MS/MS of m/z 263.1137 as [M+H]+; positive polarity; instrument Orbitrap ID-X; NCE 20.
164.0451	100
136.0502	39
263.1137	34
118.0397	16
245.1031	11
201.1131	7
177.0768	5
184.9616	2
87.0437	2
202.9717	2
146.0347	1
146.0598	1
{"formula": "C12H14N4O3", "fragments": "245.1031 C12H13N4O2+, 201.1131 C11H13N4+, 177.0768 C8H9N4O+, 118.0397 C6H4N3+", "smiles": "CN(CCCC(=O)O)C(=O)c1ncnc2[nH]ccc12"}
